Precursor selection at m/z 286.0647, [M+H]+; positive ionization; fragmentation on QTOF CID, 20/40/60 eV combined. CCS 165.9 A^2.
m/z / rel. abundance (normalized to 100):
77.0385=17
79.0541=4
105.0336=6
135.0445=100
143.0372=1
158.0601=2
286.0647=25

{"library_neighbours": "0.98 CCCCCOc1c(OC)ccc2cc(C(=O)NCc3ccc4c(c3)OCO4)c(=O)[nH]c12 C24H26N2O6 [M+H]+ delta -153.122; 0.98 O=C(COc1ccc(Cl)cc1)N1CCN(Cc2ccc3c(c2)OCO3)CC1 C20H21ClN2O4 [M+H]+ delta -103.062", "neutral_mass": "285.0572", "formula": "C14H11N3O2S", "fragments": "135.0445 C8H7O2+, 105.0336 C7H5O+, 79.0541 C6H7+, 77.0385 C6H5+", "groups": "benzene ring, thiophene, pyrimidine", "smiles": "c1cc(CNc2ncnc3ccsc23)cc2c1OCO2"}
